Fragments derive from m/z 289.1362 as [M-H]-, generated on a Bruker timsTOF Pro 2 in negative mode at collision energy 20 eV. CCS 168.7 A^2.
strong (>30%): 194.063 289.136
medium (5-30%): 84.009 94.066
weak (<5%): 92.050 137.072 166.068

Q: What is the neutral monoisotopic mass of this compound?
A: 290.1431
Q: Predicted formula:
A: C16H19FN2O2
Q: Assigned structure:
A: N#CC1(C(=O)NC(CO)Cc2ccc(F)cc2)CCCC1
